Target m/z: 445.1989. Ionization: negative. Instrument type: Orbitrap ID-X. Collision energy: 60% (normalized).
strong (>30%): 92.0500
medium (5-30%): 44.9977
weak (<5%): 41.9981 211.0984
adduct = [M+HCOO]-
neutral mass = 400.2012
formula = C23H24N6O
precursor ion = C24H25N6O3-
fragments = 92.0500 C6H6N-
diagnostic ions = 41.9981 = cyanate
smiles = O=C(Nc1ccccc1)N1CCC(Nc2nc(-c3cccnc3)nc3c2CCC3)C1
